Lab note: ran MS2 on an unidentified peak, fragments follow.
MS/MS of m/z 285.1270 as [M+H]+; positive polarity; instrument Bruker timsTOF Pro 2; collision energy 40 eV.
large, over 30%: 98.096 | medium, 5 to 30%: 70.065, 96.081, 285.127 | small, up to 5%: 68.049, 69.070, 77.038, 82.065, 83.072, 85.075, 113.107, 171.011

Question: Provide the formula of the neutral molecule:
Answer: C13H20N2O3S
Question: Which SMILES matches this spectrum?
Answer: COc1ccccc1S(=O)(=O)NC1CCN(C)CC1
Question: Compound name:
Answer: 2-methoxy-N-(1-methylpiperidin-4-yl)benzene-1-sulfonamide
